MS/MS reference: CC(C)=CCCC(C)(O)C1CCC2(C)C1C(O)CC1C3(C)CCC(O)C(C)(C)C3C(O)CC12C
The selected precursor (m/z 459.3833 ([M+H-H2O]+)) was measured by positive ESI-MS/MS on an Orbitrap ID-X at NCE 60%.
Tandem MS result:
s (>30%): 81.0697 [C6H9+],107.0853 [C8H11+],95.0853 [C7H11+],109.1010 [C8H13+],119.0854 [C9H11+],133.1011 [C10H13+],145.1011 [C11H13+],121.1010 [C9H13+],147.1170 [C11H15+],123.1167 [C9H15+],105.0698 [C8H9+],93.0696 [C7H9+],69.0697 [C5H9+],135.1167 [C10H15+],161.1325 [C12H17+]. m (5-30%): 67.0540 [C5H7+],159.1167 [C12H15+],55.0542 [C4H7+],79.0541 [C6H7+],187.1481 [C14H19+].
